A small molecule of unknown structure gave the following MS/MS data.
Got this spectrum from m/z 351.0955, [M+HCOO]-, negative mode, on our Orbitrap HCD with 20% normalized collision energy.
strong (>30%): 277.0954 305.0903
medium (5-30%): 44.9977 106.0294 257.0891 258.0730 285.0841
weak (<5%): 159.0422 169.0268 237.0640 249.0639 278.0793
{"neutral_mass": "306.0980", "precursor_ion": "C17H14F3N2O3-", "fragments": "305.0903 C16H12F3N2O-, 285.0841 C16H11F2N2O-, 278.0793 C15H11F3NO-, 277.0954 C15H12F3N2-, 258.0730 C15H10F2NO-, 257.0891 C15H11F2N2-, 249.0639 C13H8F3N2-, 106.0294 C6H4NO-", "neutral_losses": "CH2O2 (formic acid from the adduct) to 305.0903", "formula": "C16H13F3N2O", "rdbe": "10", "groups": "amide; nitrile; benzene ring; trifluoromethyl; alkyne", "smiles": "N#CC1(CC(=O)NCC#Cc2ccc(C(F)(F)F)cc2)CC1"}
